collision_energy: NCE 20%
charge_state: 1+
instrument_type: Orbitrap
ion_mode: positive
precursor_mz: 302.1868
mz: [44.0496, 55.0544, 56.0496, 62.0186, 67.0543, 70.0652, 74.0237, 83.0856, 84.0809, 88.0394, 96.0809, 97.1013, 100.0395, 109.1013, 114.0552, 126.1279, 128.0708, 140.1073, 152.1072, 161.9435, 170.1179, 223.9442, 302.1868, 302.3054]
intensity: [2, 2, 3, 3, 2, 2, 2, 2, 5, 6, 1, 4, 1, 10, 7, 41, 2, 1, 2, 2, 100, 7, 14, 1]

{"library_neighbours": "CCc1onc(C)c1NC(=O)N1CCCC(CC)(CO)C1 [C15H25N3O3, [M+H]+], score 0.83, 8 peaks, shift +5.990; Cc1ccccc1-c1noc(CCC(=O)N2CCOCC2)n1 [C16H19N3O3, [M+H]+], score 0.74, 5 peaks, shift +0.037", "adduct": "[M+H]+", "neutral_mass": "301.1790", "formula": "C17H23N3O2", "rdbe": "8", "groups": "alcohol; benzene ring; piperidine", "smiles": "o1nc(-c2ccc(C)cc2)nc1N1CCC(CC)(CO)CC1", "name": "{4-ethyl-1-[3-(4-methylphenyl)-1,2,4-oxadiazol-5-yl]piperidin-4-yl}methanol"}
